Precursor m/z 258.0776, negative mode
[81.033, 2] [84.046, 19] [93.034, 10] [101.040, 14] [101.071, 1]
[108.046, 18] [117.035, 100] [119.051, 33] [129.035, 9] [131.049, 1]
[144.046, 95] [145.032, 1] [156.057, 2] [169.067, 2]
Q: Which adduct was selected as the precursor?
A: [M-H]-
Q: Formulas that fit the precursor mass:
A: C14H13NO4 (+1.6 ppm), C11H14FNO5 (-2.8 ppm), C7H10FN7O3 (+7.6 ppm); 21 CHNOPSFCl formulas within 10 ppm
Q: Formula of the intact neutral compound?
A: C14H13NO4
Q: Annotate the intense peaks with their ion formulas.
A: 144.046 C9H6NO-; 119.051 C8H7O-; 117.035 C8H5O-; 108.046 C6H6NO-; 84.046 C4H6NO-
Q: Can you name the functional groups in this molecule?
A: carboxylic acid; amide; benzene ring; furan
Q: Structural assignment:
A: O=C(O)C1(C(=O)NCc2cc3ccccc3o2)CC1
Q: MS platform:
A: Bruker timsTOF Pro 2
Q: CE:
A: 60 eV
Q: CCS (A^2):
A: 165.3
